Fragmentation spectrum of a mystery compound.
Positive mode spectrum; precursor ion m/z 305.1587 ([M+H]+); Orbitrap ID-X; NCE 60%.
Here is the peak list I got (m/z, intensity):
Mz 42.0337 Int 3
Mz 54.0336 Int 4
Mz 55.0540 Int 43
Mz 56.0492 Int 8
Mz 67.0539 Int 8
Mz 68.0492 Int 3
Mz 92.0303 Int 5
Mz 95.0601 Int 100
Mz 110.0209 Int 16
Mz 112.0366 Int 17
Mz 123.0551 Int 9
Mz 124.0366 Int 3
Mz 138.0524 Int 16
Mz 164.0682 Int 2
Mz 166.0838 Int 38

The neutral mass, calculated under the [M+H]+ assumption, is 305.1587 - 1.0073 = 304.1514 Da.
Mass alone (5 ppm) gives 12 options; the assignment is C13H19F3N4O, error +1.1 ppm, RDBE 5.
Taking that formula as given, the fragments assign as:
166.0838 C7H11F3N+, loss of C6H9N3O
138.0524 C5H7F3N+, loss of C8H13N3O
123.0551 C6H7N2O+, loss of C7H13F3N2
112.0366 C3H5F3N+, loss of C10H15N3O
110.0209 C3H3F3N+, loss of C10H17N3O
95.0601 C5H7N2+, loss of C8H13F3N2O
55.0540 C4H7+, loss of C9H13F3N4O
Fragment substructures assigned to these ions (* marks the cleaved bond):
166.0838 *C1CCN(CC(F)(F)F)CC1
123.0551 *C(=O)Cc1cnn(C)c1
95.0601 *Cc1cnn(C)c1
Everything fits Cn1cc(CC(=O)NC2CCN(CC(F)(F)F)CC2)cn1, a C13H19F3N4O molecule.
